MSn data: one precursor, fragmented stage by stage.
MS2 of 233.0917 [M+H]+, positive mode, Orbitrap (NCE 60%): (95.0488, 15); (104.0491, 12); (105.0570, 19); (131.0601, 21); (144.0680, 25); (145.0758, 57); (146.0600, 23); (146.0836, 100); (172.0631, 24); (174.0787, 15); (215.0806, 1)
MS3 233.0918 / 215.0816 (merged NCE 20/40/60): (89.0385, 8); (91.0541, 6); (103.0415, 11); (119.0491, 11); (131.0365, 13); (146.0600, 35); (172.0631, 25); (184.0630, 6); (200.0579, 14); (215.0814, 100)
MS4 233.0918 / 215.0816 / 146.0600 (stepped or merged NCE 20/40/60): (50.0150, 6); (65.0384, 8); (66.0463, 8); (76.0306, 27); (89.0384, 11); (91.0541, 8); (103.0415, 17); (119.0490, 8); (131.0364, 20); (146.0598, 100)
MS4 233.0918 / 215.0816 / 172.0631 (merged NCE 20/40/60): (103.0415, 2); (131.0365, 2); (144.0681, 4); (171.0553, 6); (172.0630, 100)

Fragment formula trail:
C12H13N2O3+, minus H2O gives C12H11N2O2+, minus C2H3O gives C10H8N2O+
What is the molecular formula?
C12H12N2O3
Any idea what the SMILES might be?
COc1ccc(-n2nc(C(=O)O)cc2C)cc1
